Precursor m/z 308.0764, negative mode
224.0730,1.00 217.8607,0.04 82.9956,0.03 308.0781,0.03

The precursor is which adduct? [M-H]-
Which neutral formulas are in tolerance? C15H16FNO3S (+0.6 ppm), C10H19F4NOS2 (-2.4 ppm), C10H16F5NO2S (+4.8 ppm); 24 CHNOPSFCl formulas within 5 ppm
Deduce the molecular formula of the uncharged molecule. C15H16FNO3S
What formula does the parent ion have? C15H15FNO3S-
Precursor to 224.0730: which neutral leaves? C4H4S
rdbe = 8
Structure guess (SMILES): N(CC(C)(O)c1cccs1)C(=O)c1ccc(OC)c(F)c1
MS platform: Orbitrap ID-X
Which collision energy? NCE 20
